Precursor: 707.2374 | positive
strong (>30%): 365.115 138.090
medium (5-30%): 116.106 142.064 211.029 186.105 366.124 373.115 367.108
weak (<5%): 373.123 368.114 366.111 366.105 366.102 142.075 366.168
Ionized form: [2M+Na]+
Which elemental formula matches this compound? C15H22N2O5S
Top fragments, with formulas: 138.090 C8H12NO+, 116.106 C6H14NO+
Compound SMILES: COC1CCN(S(=O)(=O)NC(Cc2ccccc2)C(=O)O)CC1
Instrument: Bruker timsTOF Pro 2
Which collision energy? stepped 20/40/60 eV
